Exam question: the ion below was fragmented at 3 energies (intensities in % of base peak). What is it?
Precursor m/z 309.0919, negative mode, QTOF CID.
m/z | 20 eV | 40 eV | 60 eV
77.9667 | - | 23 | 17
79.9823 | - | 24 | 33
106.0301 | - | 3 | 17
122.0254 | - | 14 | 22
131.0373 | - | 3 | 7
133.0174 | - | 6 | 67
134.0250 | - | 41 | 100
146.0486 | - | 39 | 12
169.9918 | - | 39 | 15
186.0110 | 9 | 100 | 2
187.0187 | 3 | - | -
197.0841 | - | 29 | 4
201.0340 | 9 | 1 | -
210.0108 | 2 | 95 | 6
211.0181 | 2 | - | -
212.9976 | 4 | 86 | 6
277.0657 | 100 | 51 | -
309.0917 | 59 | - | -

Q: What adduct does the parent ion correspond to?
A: [M-H]-
Q: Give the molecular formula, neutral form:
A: C14H18N2O4S
Q: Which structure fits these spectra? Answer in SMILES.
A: C1=CC(CC(=O)Nc2cc(S(N)(=O)=O)ccc2OC)CC1
Q: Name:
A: 2-(cyclopent-2-en-1-yl)-N-(2-methoxy-5-sulfamoylphenyl)acetamide
